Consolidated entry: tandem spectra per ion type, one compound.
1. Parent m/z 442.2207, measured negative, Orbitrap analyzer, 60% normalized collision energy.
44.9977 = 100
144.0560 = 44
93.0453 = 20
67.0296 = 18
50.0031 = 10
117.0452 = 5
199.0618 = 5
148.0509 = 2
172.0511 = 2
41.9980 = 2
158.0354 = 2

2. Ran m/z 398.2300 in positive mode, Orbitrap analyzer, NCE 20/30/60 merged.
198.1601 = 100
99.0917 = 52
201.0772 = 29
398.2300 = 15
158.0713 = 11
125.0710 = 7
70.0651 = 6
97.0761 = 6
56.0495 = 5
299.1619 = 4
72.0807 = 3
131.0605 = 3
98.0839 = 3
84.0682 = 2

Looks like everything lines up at 397.2225 from 442.2207 as [M+HCOO]-; 397.2227 from 398.2300 as [M+H]+ neutral.
State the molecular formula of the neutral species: C20H27N7O2
Fragment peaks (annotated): from the [M+HCOO]- precursor, 144.0560 C8H6N3-; 117.0452 C7H5N2-; 93.0453 C5H5N2-; 67.0296 C3H3N2-; 50.0031 C3N-
Structure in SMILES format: O=C(CN1CCN(C(=O)NCc2cccnc2-n2ccnc2)CC1)N1CCCC1
